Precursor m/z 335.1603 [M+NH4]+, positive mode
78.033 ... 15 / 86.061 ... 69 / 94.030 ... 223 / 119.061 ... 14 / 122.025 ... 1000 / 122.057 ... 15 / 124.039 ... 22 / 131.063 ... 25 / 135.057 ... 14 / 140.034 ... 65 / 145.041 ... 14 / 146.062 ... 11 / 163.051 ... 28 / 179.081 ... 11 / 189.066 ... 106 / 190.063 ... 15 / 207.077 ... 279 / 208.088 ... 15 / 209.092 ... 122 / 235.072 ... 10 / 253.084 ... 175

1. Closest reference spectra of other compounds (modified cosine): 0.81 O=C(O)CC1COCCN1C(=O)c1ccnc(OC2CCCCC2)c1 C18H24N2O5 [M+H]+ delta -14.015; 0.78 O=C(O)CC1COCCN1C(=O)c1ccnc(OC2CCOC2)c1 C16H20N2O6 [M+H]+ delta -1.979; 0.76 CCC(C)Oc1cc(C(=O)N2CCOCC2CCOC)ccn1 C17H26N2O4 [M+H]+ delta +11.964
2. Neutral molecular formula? C17H19NO5
3. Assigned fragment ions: 122.025 C6H4NO2+; 94.030 C5H4NO+
4. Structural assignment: CCc1oc(C(=O)Nc2cc(COC)cc(C(=O)O)c2)cc1C
5. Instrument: Bruker timsTOF Pro 2
6. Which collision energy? 40 eV
7. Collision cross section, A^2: 184.2
